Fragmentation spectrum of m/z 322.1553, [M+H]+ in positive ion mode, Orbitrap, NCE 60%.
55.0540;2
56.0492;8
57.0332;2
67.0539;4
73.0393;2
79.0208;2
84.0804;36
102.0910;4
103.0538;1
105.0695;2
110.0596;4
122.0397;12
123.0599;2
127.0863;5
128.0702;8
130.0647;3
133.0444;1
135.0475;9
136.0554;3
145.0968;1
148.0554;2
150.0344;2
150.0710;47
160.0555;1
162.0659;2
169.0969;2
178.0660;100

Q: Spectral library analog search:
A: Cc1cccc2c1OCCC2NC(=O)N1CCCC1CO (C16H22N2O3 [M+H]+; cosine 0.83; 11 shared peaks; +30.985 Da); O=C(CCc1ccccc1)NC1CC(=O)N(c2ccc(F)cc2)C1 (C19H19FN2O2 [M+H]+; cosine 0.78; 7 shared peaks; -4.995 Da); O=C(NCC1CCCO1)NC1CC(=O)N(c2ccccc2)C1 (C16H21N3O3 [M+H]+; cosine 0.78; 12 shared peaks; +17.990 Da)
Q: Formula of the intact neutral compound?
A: C16H20FN3O3
Q: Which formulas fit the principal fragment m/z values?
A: 178.0660 C10H9FNO+, 150.0710 C9H9FN+, 135.0475 C8H6FN+, 122.0397 C7H5FN+, 84.0804 C5H10N+
Q: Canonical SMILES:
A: N1(c2cccc(F)c2)CC(NC(=O)N2CCC(O)CC2)CC1=O
